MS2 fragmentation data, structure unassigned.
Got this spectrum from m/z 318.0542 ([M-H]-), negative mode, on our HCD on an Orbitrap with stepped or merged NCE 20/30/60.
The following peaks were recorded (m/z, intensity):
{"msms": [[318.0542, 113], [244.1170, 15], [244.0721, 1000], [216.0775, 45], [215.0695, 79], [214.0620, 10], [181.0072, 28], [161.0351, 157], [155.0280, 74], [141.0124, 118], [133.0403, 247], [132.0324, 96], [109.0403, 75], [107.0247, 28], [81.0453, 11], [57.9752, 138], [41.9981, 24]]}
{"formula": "C14H13N3O4S", "smiles": "Cc1cc(=O)nc(SCC(=O)Nc2ccc3c(c2)OCO3)[nH]1"}
